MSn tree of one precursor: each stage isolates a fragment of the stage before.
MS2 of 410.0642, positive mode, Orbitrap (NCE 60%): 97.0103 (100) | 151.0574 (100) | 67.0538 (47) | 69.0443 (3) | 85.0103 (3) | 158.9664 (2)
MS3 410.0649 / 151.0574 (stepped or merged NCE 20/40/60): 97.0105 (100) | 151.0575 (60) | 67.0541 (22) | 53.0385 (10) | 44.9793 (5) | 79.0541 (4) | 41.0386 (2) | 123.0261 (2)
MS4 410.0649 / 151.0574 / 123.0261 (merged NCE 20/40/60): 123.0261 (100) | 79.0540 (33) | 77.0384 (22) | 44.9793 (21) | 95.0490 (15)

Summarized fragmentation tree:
C19H21ClNO3S2+, minus C10H10ClNO3S gives C9H11S+, minus C2H4 gives C7H7S+
1. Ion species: [M+H]+
2. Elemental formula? C19H20ClNO3S2
3. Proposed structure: O=C(N1CC(S(=O)(=O)c2ccc(Cl)cc2)C1)C1(c2cccs2)CCCC1
